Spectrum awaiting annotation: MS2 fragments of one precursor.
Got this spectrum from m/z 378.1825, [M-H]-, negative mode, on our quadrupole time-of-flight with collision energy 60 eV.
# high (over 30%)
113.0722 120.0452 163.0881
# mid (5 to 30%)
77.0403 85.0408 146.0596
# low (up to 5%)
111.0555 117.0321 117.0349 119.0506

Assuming [M-H]-, subtracting the adduct gives 378.1825 + 1.0073 = 379.1898 Da for the neutral.
Q: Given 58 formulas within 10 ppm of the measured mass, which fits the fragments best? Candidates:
C22H25N3O3 +0.5 ppm, 100%
C15H25N9OS -1.3 ppm, 100%
C12H23F2N9O3 +1.5 ppm, 100%
Fragment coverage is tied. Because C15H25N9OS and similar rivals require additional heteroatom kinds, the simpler C22H25N3O3 is chosen (+0.5 ppm; RDBE 12).
Main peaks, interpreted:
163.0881 C9H11N2O-, loss of C13H13NO2
146.0596 C9H8NO-, loss of C13H16N2O2
120.0452 C7H6NO-, loss of C15H18N2O2
113.0722 C5H9N2O-, loss of C17H15NO2
85.0408 C3H5N2O-, loss of C19H19NO2
77.0403 C6H5-, loss of C16H19N3O3
Give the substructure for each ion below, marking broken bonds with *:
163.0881 *NCCNC(=O)c1ccccc1
146.0596 *CCNC(=O)c1ccccc1
120.0452 *NC(=O)c1ccccc1
113.0722 *NC(=O)C1CCCN1*
The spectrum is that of N-(2-{[1-(2-phenylacetyl)pyrrolidin-2-yl]formamido}ethyl)benzamide, C22H25N3O3, SMILES c1ccccc1C(=O)NCCNC(=O)C1CCCN1C(=O)Cc1ccccc1.
